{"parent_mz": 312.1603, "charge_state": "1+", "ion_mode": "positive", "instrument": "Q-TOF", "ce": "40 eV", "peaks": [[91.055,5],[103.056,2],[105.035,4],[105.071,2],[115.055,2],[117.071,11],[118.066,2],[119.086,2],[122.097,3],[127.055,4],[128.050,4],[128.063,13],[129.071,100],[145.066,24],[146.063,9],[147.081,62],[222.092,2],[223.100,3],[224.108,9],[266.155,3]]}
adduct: [M+H]+
precursor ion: C19H22NO3+
fragments: 224.108 C15H14NO+; 147.081 C10H11O+; 146.063 C9H8NO+; 145.066 C10H9O+; 129.071 C10H9+; 128.063 C10H8+; 117.071 C9H9+; 91.055 C7H7+
formula: C19H21NO3
groups: carboxylic acid; amide; benzene ring
name: 2-{3-[2-(propan-2-yl)benzamido]phenyl}propanoic acid
smiles: CC(C)c1ccccc1C(=O)Nc1cccc(C(C)C(=O)O)c1
